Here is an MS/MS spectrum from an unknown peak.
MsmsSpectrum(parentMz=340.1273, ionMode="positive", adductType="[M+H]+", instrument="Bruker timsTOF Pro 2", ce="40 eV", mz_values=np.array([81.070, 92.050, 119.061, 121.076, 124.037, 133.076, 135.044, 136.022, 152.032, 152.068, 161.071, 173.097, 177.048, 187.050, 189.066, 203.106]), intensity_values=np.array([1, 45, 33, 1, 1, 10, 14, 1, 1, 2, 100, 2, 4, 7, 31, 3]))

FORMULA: C16H16F3N3O2
SMILES: Cc1ccc2ncc(C(=O)N(CC(F)(F)F)C3CCC3)c(=O)n2c1
NAME: N-cyclobutyl-7-methyl-4-oxo-N-(2,2,2-trifluoroethyl)-4H-pyrido[1,2-a]pyrimidine-3-carboxamide
